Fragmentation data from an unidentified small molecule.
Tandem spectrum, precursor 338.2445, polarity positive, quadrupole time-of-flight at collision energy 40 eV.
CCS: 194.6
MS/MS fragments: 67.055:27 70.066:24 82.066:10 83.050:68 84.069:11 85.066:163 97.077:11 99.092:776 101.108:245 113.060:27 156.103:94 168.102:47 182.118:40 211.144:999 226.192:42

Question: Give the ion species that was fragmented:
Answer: [M+H]+
Question: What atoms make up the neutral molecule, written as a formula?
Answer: C18H31N3O3
Question: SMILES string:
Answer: CC1CCCCN1C(=O)CN1CCN(C(=O)C2CCOCC2)CC1
Question: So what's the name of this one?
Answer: 1-(2-methylpiperidin-1-yl)-2-[4-(oxane-4-carbonyl)piperazin-1-yl]ethan-1-one
